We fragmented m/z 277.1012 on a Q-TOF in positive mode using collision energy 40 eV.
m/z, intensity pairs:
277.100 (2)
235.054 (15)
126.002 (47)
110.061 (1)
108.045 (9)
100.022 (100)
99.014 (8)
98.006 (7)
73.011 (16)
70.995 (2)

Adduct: [M+H]+
Formula: C14H16N2O2S
Groups: amide; benzene ring; thiazole
Smiles: Cc1ncsc1C(=O)Nc1ccc(OC(C)C)cc1
Name: 4-methyl-N-[4-(propan-2-yloxy)phenyl]-1,3-thiazole-5-carboxamide
